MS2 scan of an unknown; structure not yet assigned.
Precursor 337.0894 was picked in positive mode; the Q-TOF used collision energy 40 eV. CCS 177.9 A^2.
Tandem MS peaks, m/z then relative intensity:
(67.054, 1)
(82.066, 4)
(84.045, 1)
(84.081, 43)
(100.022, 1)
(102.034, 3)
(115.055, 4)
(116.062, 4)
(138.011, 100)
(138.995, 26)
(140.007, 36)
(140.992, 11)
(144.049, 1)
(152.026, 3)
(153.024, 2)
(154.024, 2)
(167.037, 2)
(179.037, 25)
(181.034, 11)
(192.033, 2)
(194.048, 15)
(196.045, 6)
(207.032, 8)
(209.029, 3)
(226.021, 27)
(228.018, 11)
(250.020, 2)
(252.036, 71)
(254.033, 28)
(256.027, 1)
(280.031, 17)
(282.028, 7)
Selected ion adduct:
[M+H]+
Formula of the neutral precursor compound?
C15H17ClN4OS
What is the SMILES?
c1(-c2ccccc2Cl)nnc(SC(C)C(=O)NC2CC2)n1C
Compound:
2-{[5-(2-chlorophenyl)-4-methyl-4H-1,2,4-triazol-3-yl]sulfanyl}-N-cyclopropylpropanamide
